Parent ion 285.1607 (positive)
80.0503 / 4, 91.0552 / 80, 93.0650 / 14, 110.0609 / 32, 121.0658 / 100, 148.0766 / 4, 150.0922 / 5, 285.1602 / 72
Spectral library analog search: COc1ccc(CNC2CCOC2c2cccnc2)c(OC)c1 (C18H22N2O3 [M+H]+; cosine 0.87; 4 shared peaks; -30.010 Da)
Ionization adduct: [M+H]+
Formulas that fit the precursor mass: C11H26Cl2N4 (-0.1 ppm), C17H20N2O2 (+3.3 ppm), C11H22F2N2O4 (-4.7 ppm), C10H17FN8O (+8.8 ppm); 22 CHNOPSFCl formulas within 10 ppm
Elemental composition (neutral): C17H20N2O2
Which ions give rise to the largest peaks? 150.0922 C9H12NO+, 148.0766 C9H10NO+, 121.0658 C8H9O+, 110.0609 C6H8NO+, 91.0552 C7H7+
What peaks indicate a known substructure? 91.0552 = benzyl/tropylium
functional_groups: methoxy, secondary amine, benzene ring, pyridine
2D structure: COc1ccccc1CNC1CCOC1c1cccnc1
Instrument: Bruker timsTOF Pro 2
Collision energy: 20/40/60 eV combined
CCS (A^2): 163.4
